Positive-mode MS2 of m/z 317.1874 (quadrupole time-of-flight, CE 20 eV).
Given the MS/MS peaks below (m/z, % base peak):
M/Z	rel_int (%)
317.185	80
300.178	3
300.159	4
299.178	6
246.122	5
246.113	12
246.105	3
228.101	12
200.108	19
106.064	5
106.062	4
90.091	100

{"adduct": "[M+H]+", "formula": "C18H24N2O3", "smiles": "CCC(CO)NC(=O)Cc1ccc(NC(=O)C2CC=CC2)cc1", "name": "N-(4-{[(1-hydroxybutan-2-yl)carbamoyl]methyl}phenyl)cyclopent-3-ene-1-carboxamide"}
